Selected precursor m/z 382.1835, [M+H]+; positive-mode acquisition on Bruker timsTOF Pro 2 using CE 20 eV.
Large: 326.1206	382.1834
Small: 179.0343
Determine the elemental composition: C20H25F2NO4. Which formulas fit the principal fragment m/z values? 326.1206 C16H18F2NO4+. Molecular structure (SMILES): CC(C)(C)OC(=O)COc1ccc(C(=O)NC2CC3(C2)CC(F)(F)C3)cc1.
